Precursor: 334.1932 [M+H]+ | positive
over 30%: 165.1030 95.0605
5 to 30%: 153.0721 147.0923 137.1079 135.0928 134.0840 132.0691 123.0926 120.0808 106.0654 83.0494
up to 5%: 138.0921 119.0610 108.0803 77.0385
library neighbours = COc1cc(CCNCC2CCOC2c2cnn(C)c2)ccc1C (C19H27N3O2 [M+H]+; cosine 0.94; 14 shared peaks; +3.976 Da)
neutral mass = 333.1853
candidate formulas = C20H28ClNO (-0.1 ppm), C10H26ClF2N7O (+1.1 ppm), C18H24FN3O2 (+2.0 ppm), C8H22F3N9O2 (+3.2 ppm), C17H29ClFNO2 (-3.5 ppm); 26 CHNOPSFCl formulas within 10 ppm
formula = C18H24FN3O2
fragments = 153.0721 C9H10FO+, 137.1079 C8H13N2+, 106.0654 C7H8N+, 95.0605 C5H7N2+, 83.0494 C5H7O+
diagnostic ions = 77.0385 = phenyl
smiles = COc1ccc(CCNCC2CCOC2c2cnn(C)c2)cc1F
instrument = Bruker timsTOF Pro 2
collision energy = 40 eV
ccs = 254.4
